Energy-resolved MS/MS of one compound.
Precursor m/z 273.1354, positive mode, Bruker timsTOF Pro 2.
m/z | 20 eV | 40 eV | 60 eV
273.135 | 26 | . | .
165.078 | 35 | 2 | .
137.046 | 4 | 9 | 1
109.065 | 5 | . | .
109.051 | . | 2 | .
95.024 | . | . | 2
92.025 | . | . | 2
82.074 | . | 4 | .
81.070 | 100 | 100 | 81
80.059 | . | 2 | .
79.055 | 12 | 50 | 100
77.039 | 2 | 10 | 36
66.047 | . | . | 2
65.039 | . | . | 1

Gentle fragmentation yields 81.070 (C6H9+) as the main ion, while stronger fragmentation makes 79.055 (C6H7+) the main ion.
ADDUCT	[M+H]+
FRAGMENTS	165.078 C7H9N4O+; 81.070 C6H9+; 79.055 C6H7+
FORMULA	C14H16N4O2
SMILES	CCOc1cnc(-c2noc(C3CC=CCC3)n2)cn1
